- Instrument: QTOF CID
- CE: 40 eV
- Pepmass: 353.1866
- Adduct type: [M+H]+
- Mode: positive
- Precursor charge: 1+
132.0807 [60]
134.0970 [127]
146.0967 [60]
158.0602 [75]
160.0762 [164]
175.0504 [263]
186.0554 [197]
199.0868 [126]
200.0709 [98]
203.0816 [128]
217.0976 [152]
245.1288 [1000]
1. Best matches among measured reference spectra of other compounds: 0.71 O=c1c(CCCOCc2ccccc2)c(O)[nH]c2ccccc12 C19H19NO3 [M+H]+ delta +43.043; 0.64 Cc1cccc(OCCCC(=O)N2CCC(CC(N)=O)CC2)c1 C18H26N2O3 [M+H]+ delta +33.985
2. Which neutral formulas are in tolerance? C14H24N8OS (-0.2 ppm), C21H24N2O3 (+1.8 ppm), C19H26F2N2S (+2.4 ppm), C20H29ClO3 (-3.4 ppm); 50 CHNOPSFCl formulas within 10 ppm
3. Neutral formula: C21H24N2O3
4. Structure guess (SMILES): Cc1ccc(OCCCC(=O)N2CCCc3c(C(N)=O)cccc32)cc1
